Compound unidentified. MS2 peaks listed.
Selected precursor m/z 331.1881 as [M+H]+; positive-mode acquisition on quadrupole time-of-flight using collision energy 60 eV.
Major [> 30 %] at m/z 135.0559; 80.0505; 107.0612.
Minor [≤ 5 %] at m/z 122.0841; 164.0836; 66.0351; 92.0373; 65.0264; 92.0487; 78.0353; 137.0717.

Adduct [M+H]+ -> M = 331.1881 - 1.0073 = 330.1808 Da
Elemental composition C16H22N6O2 (+1.2 ppm, RDBE 9), picked from 36 formulas within 10 ppm.
Key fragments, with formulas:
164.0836 C8H10N3O+, loss of C8H13N3O
135.0559 C7H7N2O+, loss of C9H16N4O
122.0841 C7H10N2+, loss of C9H13N4O2
107.0612 C6H7N2+, loss of C10H16N4O2
80.0505 C5H6N+, loss of C11H17N5O2
Annotation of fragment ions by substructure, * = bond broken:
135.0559 *C(=O)c1ccc(NC)nc1
107.0612 *c1ccc(NC)nc1
With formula C16H22N6O2, the structure that explains the spectrum is CNc1ccc(C(=O)N2CCCC(c3nc(N(C)C)no3)C2)cn1.
